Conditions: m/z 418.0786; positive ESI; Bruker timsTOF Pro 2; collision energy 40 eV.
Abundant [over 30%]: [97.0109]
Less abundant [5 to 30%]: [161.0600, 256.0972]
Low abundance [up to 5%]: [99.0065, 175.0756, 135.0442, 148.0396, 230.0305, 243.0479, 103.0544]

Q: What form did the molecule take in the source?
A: [M+H]+
Q: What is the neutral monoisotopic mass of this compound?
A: 417.0705
Q: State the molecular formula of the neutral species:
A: C20H19NO5S2
Q: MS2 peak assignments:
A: 256.0972 C15H14NO3+, 161.0600 C10H9O2+, 97.0109 C5H5S+
Q: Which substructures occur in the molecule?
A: amide; sulfone; benzene ring; thiophene
Q: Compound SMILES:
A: C(=O)(c1cc(=O)c2ccc(C)cc2o1)N(Cc1cccs1)C1CCS(=O)(=O)C1
